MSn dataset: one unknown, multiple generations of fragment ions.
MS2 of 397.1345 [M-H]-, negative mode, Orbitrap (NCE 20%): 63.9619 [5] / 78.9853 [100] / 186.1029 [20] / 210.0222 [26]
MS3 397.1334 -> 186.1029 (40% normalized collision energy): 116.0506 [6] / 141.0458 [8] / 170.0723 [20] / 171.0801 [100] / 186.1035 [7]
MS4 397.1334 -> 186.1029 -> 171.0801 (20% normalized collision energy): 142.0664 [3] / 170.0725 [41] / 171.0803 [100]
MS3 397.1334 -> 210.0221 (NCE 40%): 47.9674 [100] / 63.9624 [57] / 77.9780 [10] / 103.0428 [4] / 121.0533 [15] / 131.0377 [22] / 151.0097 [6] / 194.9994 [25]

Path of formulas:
C20H21N4O3S- -(C9H9NO3S)-> C11H12N3- -(CH3)-> C10H9N3-
C20H21N4O3S- -(C11H13N3)-> C9H8NO3S-
Candidate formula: C20H22N4O3S. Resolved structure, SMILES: Cc1nn(C)c(NC(=O)Nc2ccc(CS(C)(=O)=O)cc2)c1-c1ccccc1.
